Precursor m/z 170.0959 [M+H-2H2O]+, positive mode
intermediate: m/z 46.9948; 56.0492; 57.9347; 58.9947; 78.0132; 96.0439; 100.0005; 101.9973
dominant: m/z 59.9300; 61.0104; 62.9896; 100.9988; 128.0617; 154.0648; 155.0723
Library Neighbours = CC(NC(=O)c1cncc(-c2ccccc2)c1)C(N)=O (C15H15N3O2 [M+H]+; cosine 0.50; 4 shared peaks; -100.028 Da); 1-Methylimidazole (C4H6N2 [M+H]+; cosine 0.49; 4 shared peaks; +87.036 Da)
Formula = C12H15NO2
Smiles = Cc1ccc(N2CCCC2)c(C(=O)O)c1
Instrument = Orbitrap ID-X
Collision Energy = NCE 60
